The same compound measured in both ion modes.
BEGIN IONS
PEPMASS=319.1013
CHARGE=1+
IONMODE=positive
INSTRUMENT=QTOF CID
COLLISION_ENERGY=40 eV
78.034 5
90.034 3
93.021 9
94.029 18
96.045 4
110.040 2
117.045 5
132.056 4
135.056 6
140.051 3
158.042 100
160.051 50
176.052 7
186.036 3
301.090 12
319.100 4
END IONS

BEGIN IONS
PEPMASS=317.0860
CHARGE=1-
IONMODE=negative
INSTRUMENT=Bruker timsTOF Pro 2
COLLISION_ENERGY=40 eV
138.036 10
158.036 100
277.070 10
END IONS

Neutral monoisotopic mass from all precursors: 318.0940 from 319.1013 as [M+H]+, 318.0933 from 317.0860 as [M-H]-.
formula	C15H12F2N4O2
fragments	from the [M-H]- precursor, 277.070 C15H9N4O2-; 158.036 C8H4N3O-; 138.036 C7H5FNO-
smiles	O=C(Nc1cccc2cn[nH]c12)c1cccc(OCC(F)F)n1
